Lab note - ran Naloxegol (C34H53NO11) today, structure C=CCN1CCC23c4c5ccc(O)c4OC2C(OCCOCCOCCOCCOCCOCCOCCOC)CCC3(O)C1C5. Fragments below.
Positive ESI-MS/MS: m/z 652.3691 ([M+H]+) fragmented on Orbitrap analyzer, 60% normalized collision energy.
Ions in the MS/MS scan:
+++, above 30% of base peak: 211.076 [C14H11O2+], 212.071 [C13H10NO2+], 253.110 [C16H15NO2+], 294.150 [C19H20NO2+] | ++, 5-30%: 59.049 [C3H7O+], 70.065 [C4H8N+], 161.060 [C10H9O2+], 165.070, 172.112, 252.103 [C16H14NO2+]
